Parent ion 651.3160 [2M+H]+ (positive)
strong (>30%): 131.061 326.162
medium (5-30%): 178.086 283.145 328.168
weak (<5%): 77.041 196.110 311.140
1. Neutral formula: C17H19N5O2
2. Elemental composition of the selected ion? C34H39N10O4+
3. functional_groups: amide; benzene ring; imidazole; pyrazole
4. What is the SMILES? CC1Cc2c(C(=O)NCc3ccc4[nH]cnc4c3)n[nH]c2C(C)O1
5. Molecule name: rac-(5R,7S)-N-[(1H-1,3-benzodiazol-5-yl)methyl]-5,7-dimethyl-1H,4H,5H,7H-pyrano[3,4-c]pyrazole-3-carboxamide
6. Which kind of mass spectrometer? Bruker timsTOF Pro 2
7. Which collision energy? 40 eV
8. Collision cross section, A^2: 249.6
